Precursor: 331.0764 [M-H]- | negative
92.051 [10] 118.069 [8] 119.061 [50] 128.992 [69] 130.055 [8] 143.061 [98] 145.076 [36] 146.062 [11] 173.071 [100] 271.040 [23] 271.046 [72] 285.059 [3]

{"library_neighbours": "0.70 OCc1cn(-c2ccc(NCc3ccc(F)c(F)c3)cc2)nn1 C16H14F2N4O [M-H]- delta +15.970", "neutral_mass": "332.0840", "formula": "C16H14ClFN4O", "precursor_ion": "C16H13ClFN4O-", "groups": "alcohol; aniline nitrogen; benzene ring; aryl fluoride; aryl chloride", "smiles": "n1nc(CO)cn1-c1ccc(NCc2ccc(F)c(Cl)c2)cc1", "instrument": "Bruker timsTOF Pro 2", "collision_energy": "40 eV", "ccs": "182.2"}
